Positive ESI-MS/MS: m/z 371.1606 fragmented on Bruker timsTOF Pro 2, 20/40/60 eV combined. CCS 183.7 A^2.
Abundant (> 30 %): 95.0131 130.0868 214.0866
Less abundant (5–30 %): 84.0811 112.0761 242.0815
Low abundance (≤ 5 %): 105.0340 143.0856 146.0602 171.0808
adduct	[M+H]+
formula	C20H22N2O5
smiles	O=C(NC(Cc1ccccc1)C(=O)N1CCCC(C(=O)O)C1)c1ccco1
